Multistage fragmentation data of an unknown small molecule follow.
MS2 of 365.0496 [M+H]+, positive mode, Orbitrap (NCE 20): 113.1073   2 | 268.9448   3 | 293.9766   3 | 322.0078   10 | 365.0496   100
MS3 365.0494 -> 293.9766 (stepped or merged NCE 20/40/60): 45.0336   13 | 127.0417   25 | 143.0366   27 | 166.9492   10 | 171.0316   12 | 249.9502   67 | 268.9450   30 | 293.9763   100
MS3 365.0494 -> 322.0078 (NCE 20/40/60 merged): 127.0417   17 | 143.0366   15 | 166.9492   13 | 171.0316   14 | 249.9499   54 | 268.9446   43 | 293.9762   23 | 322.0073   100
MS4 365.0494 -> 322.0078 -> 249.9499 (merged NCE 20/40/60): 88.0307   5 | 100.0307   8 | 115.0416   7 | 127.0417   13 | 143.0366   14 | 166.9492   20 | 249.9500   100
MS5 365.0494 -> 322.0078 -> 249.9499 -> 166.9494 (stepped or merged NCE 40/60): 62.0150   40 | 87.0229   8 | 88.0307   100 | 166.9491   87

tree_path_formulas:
C16H18BrN2O3+ -(C4H9N)-> C12H9BrNO3+
C16H18BrN2O3+ -(C2H5N)-> C14H13BrNO3+ -(C4H8O)-> C10H5BrNO2+
1. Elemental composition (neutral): C16H17BrN2O3
2. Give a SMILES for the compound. CCN1CCN(C(=O)c2cc3cc(Br)ccc3oc2=O)CC1
